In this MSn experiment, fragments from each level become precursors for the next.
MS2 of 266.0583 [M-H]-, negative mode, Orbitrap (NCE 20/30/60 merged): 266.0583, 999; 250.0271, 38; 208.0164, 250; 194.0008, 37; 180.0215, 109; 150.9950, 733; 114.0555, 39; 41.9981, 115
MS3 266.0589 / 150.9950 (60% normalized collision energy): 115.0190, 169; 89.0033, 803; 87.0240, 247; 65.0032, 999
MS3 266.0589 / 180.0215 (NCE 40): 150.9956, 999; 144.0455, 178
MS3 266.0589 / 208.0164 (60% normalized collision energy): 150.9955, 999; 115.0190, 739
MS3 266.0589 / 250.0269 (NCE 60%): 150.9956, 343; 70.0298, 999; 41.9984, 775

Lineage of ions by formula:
C13H13ClNO3-, minus C5H9NO2 gives C8H4ClO-
C13H13ClNO3-, minus C4H6O2 gives C9H7ClNO-
C13H13ClNO3-, minus C3H6O gives C10H7ClNO2-
C13H13ClNO3-, minus CH4 gives C12H9ClNO3-
- Determine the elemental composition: C13H14ClNO3
- Structure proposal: CC(C)(O)CNC(=O)c1ccc(Cl)c2occc12
